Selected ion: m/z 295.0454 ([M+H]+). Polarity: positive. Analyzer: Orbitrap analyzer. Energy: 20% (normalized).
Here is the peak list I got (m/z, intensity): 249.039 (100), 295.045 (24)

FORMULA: C11H10ClF3N2O2
FRAGMENTS: 249.039 C10H9ClF3N2+
NEUTRAL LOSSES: CH2O2 (formic acid (or H2O + CO)) to 249.039
SMILES: O=C(O)C1CCCN1c1ncc(C(F)(F)F)cc1Cl
